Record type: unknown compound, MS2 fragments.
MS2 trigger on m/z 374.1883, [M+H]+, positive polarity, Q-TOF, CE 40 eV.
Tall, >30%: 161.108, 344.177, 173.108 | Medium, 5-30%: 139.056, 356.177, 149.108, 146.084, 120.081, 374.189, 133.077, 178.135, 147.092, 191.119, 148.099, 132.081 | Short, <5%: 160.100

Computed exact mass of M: 373.1802
Write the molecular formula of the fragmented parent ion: C20H25FN3O3+
Dominant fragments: 356.177 C20H23FN3O2+, 344.177 C19H23FN3O2+, 149.108 C9H13N2+, 146.084 C9H10N2+, 139.056 C8H8FO+
How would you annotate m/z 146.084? C9H10N2+
Losses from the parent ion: H2O (water) to 356.177; CH2O (formaldehyde) to 344.177
Which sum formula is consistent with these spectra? C20H24FN3O3
Double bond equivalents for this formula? 10
Which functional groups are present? amide; methoxy; benzene ring; imidazole; aryl fluoride
Structure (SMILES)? COc1ccc(CC(=O)N2CCc3c(ncn3C)C23CCOCC3)c(F)c1
